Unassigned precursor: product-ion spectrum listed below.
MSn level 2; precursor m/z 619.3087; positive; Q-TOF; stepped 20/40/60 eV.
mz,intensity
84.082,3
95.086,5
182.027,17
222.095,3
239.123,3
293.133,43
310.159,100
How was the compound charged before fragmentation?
[2M+H]+
Precursor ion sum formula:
C30H47N6O4S2+
Major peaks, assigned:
310.159 C15H24N3O2S+, 182.027 C8H8NO2S+, 95.086 C7H11+
Is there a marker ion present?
84.082 = tetrahydropyridinium (piperidine type)
What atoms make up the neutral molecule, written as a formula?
C15H23N3O2S
Substructures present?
amide, primary amine, piperidine, thiophene
Canonical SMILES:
CC(=O)NCc1ccc(C(=O)N2CCCC(C)C2CN)s1
